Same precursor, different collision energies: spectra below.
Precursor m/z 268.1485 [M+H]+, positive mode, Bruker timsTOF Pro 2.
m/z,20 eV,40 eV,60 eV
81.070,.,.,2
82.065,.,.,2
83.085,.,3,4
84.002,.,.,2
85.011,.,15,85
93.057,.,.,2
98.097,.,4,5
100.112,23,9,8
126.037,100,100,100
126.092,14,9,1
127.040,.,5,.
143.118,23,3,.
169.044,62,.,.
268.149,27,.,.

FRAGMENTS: 169.044 C7H9N2OS+; 143.118 C7H15N2O+; 126.092 C7H12NO+; 126.037 C6H8NS+; 100.112 C6H14N+
FORMULA: C13H21N3OS
SMILES: C1CCCN(C(=O)NC(C)c2csc(C)n2)CC1
